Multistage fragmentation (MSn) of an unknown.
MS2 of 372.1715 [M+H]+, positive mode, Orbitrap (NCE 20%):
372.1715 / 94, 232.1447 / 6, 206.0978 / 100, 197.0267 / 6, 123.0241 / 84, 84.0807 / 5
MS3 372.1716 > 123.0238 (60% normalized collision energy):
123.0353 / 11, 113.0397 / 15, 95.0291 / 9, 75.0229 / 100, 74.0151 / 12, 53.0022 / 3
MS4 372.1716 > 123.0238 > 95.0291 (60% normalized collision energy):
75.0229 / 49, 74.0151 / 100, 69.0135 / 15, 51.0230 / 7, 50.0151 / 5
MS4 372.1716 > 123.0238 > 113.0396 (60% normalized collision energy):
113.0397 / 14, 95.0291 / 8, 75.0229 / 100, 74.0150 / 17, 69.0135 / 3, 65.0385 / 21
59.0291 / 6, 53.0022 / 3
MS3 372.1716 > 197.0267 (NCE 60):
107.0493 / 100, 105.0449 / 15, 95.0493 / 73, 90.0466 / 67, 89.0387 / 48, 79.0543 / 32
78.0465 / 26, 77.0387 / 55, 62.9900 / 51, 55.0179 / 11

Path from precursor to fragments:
C20H23FN3O3+ -(C13H19N3O2)-> C7H4FO+ -(CO)-> C6H4F+
1. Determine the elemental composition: C20H22FN3O3
2. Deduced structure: O=C(NC1CCN(C(=O)c2ccccc2F)CC1)c1onc2c1CCCC2
